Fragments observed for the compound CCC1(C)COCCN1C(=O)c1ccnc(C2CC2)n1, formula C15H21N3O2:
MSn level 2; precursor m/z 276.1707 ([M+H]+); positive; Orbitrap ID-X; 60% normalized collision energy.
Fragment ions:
strong (>30%): 119.0600 [C7H7N2+] 121.0757 [C7H9N2+]
medium (5-30%): 41.0385 [C3H5+] 45.0333 [C2H5O+] 68.0492 [C4H6N+] 92.0491 [C6H6N+] 120.0679 [C7H8N2+] 146.0710 [C8H8N3+]
